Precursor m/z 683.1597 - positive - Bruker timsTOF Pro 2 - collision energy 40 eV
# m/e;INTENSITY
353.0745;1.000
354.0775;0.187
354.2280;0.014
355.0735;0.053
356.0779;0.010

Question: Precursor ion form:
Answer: [2M+Na]+
Question: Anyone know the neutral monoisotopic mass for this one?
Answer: 330.0850
Question: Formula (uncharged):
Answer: C14H16F2N2O3S
